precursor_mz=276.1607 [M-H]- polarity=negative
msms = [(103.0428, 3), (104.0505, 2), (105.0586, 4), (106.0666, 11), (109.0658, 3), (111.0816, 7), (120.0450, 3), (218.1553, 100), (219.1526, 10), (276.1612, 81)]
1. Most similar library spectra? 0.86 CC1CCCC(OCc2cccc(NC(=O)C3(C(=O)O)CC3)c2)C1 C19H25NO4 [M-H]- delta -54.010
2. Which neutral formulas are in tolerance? C16H23NO3 (+0.7 ppm), C9H23N7OS (-1.8 ppm), C9H20FN7O2 (+6.2 ppm); 9 CHNOPSFCl formulas within 10 ppm
3. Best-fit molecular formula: C16H23NO3
4. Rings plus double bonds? 6
5. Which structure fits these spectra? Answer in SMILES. CC1CCCC(OCc2cccc(NC(=O)CO)c2)C1
6. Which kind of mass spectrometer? Bruker timsTOF Pro 2
7. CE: 20/40/60 eV combined
8. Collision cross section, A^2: 173.1
